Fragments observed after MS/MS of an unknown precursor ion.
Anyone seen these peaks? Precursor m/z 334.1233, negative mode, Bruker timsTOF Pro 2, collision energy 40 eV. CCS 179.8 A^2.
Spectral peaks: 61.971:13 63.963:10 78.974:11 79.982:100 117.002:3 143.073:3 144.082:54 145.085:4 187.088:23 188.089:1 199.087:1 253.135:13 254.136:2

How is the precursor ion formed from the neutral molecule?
[M-H]-
Deduce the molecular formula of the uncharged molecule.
C16H21N3O3S
Can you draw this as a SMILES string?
Cc1ccc2[nH]c(C(=O)N3CCCC3CS(N)(=O)=O)cc2c1C
